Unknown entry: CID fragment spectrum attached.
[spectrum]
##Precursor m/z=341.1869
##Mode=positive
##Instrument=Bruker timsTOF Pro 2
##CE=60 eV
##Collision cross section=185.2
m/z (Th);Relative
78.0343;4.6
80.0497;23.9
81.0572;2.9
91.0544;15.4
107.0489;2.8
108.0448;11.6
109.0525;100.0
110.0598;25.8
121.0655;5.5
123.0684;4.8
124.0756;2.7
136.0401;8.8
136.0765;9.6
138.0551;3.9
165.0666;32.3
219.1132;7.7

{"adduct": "[M+H]+", "precursor_ion": "C20H25N2O3+", "diagnostic_ions": "91.0544 = benzyl/tropylium", "formula": "C20H24N2O3", "smiles": "COc1ccccc1CC1CCN(C(=O)c2ccn(C)c(=O)c2)CC1"}
